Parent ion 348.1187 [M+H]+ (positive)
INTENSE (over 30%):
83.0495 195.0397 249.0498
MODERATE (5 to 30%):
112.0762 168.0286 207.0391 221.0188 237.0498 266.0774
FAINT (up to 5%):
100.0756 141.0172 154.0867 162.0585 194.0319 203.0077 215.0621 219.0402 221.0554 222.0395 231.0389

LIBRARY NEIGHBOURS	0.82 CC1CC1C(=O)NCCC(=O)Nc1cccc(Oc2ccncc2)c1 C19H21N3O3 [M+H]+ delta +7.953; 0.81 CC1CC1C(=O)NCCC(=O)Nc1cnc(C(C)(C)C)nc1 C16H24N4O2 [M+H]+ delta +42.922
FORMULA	C17H18FN3O2S
FRAGMENTS	249.0498 C12H10FN2OS+; 195.0397 C9H8FN2S+; 83.0495 C5H7O+
RDBE	10
GROUPS	amide, benzene ring, thiazole, aryl fluoride
SMILES	CC1CC1C(=O)NCCC(=O)Nc1scnc1-c1ccc(F)cc1
INSTRUMENT	Bruker timsTOF Pro 2
COLLISION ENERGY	40 eV
CCS	177.9
